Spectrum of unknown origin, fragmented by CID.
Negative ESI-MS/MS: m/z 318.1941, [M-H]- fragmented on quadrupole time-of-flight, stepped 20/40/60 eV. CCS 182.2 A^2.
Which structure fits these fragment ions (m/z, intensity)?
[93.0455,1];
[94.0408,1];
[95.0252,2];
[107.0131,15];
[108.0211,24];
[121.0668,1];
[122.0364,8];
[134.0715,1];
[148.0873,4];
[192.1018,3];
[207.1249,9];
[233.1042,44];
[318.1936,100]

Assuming [M-H]-, what neutral mass results? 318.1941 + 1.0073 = 319.2014 Da.
Formula: C16H25N5O2, +1.7 ppm, RDBE 7 (one of 11 candidates at 10 ppm).
Can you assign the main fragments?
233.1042 C11H13N4O2-, loss of C5H11N
207.1249 C10H15N4O-, loss of C6H9NO
148.0873 C8H10N3-, loss of C8H14N2O2
122.0364 C5H4N3O-, loss of C11H20N2O
108.0211 C4H2N3O-, loss of C12H22N2O
Annotation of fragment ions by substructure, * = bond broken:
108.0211 *C(=O)Nc1cnn(*)c1
Structure: CN(C(=O)Nc1cnn(CC(=O)NC2CCCC2)c1)C1CCC1 (C16H25N5O2).
